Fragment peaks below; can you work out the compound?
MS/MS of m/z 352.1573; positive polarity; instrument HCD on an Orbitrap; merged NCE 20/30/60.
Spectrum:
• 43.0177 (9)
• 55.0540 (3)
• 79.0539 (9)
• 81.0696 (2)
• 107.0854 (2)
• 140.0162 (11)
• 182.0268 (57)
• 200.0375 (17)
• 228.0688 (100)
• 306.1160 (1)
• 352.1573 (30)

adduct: [M+H]+
formula: C18H25NO4S
name: ethyl 5-acetyl-2-[(3-cyclopentylpropanoyl)amino]-4-methyl-3-thiophenecarboxylate
smiles: CCOC(=O)c1c(NC(=O)CCC2CCCC2)sc(C(C)=O)c1C
